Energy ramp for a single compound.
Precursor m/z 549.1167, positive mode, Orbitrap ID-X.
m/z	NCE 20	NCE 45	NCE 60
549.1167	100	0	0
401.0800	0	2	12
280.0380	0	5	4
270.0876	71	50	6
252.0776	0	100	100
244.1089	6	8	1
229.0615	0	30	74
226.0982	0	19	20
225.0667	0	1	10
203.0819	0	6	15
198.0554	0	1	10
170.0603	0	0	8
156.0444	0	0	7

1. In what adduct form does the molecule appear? [M+H]+
2. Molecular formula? C23H16F8N4O3
3. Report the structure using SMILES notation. CNC(=O)c1cc(Oc2ccc(NC(=O)Nc3cc(C(F)(C(F)(F)F)C(F)(F)F)ccc3F)cc2)ccn1
4. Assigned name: APS6-45
